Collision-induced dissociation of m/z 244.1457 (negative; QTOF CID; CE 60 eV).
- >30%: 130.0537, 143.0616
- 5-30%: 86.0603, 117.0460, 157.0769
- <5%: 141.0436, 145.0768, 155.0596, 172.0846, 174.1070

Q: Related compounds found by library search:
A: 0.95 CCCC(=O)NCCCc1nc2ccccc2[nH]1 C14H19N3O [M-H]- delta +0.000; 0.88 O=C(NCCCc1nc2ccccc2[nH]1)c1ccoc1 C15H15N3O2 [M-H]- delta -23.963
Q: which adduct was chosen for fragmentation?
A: [M-H]-
Q: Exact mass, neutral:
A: 245.1528
Q: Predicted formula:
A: C14H19N3O
Q: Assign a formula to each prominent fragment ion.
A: 143.0616 C9H7N2-, 130.0537 C8H6N2-, 117.0460 C7H5N2-
Q: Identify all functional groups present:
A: amide; benzene ring; imidazole
Q: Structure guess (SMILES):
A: CC(C)C(=O)NCCCc1nc2ccccc2[nH]1
Q: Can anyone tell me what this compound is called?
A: N-[3-(1H-1,3-benzodiazol-2-yl)propyl]-2-methylpropanamide
